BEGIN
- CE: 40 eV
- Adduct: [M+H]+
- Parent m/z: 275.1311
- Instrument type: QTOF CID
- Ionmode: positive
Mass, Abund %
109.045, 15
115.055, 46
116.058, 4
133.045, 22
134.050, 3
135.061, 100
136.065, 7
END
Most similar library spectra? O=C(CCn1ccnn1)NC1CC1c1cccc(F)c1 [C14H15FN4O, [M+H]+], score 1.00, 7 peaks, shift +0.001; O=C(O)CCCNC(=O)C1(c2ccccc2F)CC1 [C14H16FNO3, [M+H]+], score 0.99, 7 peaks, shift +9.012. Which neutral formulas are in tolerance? C14H15FN4O (+3.0 ppm), C14H18N4S (-5.1 ppm), C17H14N4 (+7.2 ppm); 21 CHNOPSFCl formulas within 10 ppm. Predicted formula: C14H15FN4O. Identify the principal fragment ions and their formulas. 135.061 C9H8F+, 133.045 C9H6F+, 115.055 C9H7+, 109.045 C7H6F+. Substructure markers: 109.045 = fluorobenzyl. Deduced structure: O=C(CCn1ccnn1)NC1CC1c1ccc(F)cc1. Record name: N-[(1R,2S)-2-(4-fluorophenyl)cyclopropyl]-3-(1H-1,2,3-triazol-1-yl)propanamide.
